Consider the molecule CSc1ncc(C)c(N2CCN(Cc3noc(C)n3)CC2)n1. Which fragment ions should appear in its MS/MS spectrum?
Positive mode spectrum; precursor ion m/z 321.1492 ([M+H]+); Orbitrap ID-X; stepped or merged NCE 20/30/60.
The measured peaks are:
321.1491,100(C14H21N6OS+) 237.1169,46(C11H17N4S+) 208.0902,28(C10H14N3S+) 182.0746,68(C8H12N3S+) 167.0637,5(C8H11N2S+) 166.0432,7(C7H8N3S+) 162.1024,3(C9H12N3+) 156.0588,6(C6H10N3S+) 155.0634,5 139.0321,6(C6H7N2S+) 136.0866,10(C7H10N3+) 135.0914,4 134.0710,4(C7H8N3+) 82.0649,9(C5H8N+) 80.0492,3(C5H6N+) 56.0493,3(C3H6N+)
